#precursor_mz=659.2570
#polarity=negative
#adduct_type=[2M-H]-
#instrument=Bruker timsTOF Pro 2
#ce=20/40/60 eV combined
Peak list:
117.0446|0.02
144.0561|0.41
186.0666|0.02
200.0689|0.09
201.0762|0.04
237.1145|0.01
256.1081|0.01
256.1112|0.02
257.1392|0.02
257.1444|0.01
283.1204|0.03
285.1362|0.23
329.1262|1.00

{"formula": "C16H18N4O4", "smiles": "O=C(O)CN(C(=O)c1ccc(-n2cncn2)cc1)C1CCOCC1", "name": "2-[N-(oxan-4-yl)-1-[4-(1H-1,2,4-triazol-1-yl)phenyl]formamido]acetic acid"}
